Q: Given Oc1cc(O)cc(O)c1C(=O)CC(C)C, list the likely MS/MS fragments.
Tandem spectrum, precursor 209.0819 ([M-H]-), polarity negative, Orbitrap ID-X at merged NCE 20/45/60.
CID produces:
**s above 30% of base peak** 209.0810 [C11H13O4-]
**m 5-30%** 41.0030 [C2HO-] / 65.0031 / 81.0345 [C5H5O-] / 123.0816 / 125.0608 [C7H9O2-] / 165.0920 [C10H13O2-]
**w below 5%** 57.0344 / 83.0137 / 99.0816 / 107.0139 [C6H3O2-] / 122.0375 [C7H6O2-] / 125.0245 [C6H5O3-] / 151.0038 [C7H3O4-]
